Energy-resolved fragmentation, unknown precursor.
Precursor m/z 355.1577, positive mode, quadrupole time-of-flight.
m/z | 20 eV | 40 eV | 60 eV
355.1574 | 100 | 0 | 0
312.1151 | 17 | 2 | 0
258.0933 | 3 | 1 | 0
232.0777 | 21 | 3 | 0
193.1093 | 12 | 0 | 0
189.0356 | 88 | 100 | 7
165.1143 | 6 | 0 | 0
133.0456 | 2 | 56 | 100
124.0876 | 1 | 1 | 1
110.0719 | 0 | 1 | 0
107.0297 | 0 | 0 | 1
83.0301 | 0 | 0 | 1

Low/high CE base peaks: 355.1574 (C19H20FN4O2+) / 133.0456 (C9H6F+).
Ion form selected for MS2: [M+H]+. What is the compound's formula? C19H19FN4O2. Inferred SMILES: Cn1cc(N2CCN(C(=O)c3ccc(-c4ccccc4F)o3)CC2)cn1.
